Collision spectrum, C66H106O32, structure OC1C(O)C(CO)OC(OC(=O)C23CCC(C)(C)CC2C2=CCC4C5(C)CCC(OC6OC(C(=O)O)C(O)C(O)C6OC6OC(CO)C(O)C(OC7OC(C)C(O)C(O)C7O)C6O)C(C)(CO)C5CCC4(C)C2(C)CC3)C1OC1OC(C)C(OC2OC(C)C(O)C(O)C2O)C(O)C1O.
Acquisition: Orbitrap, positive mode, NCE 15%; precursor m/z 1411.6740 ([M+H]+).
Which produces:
[293.124,100] "C12H21O8+";[309.119,27] "C12H21O9+";[437.342,33];[455.353,48]
